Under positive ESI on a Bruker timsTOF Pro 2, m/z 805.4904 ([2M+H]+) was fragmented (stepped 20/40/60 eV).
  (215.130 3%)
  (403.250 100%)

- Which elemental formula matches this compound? C25H30N4O
- What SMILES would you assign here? c1(C(C)(C)C)ccc(CCC(=O)N2CCn3c(Cc4ccccc4)nnc3C2)cc1
- Library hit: 1-{3-benzyl-5H,6H,7H,8H-[1,2,4]triazolo[4,3-a]pyrazin-7-yl}-3-(4-tert-butylphenyl)propan-1-one
